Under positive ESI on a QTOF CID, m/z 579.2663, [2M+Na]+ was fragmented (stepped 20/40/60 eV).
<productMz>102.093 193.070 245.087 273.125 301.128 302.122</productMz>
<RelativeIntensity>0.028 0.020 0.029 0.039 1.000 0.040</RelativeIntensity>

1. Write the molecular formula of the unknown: C13H18N4O3
2. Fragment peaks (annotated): 301.128 C13H18N4NaO3+
3. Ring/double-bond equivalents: 7
4. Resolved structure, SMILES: CC1(C(=O)O)CCN(C(=O)Cn2cc(C3CC3)nn2)C1
5. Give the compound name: 1-[2-(4-cyclopropyl-1H-1,2,3-triazol-1-yl)acetyl]-3-methylpyrrolidine-3-carboxylic acid
